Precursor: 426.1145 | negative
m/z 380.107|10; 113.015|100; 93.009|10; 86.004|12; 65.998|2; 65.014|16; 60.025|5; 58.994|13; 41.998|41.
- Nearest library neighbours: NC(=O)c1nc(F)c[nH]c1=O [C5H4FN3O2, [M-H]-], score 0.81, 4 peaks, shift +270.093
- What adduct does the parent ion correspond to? [M+HCOO]-
- Molecular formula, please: C17H20FN3O4S
- Precursor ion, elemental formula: C18H21FN3O6S-
- Resolved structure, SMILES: COc1cccc(S(=O)(=O)NC2CCC(Oc3ncc(F)cn3)CC2)c1
- Which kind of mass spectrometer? Orbitrap ID-X, MSn scans merged into one pseudo-MS2
- CE: stepped or merged NCE 15/20/40/60
